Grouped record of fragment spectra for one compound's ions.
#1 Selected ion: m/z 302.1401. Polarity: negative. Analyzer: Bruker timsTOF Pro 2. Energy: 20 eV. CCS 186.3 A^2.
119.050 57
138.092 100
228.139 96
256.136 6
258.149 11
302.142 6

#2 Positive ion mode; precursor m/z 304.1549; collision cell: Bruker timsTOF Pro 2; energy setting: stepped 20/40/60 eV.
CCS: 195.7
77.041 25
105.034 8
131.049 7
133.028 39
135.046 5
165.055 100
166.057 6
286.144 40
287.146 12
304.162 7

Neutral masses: 303.1474 from 302.1401 as [M-H]-, 303.1476 from 304.1549 as [M+H]+.
{"formula": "C17H21NO4", "fragments": "from the [M-H]- precursor, 258.149 C16H20NO2-; 256.136 C16H18NO2-; 228.139 C15H18NO-; 138.092 C8H12NO-; 119.050 C8H7O-", "name": "5-[({bicyclo[4.1.0]heptan-7-yl}formamido)methyl]-2-methoxybenzoic acid", "smiles": "COc1ccc(CNC(=O)C2C3CCCCC32)cc1C(=O)O"}
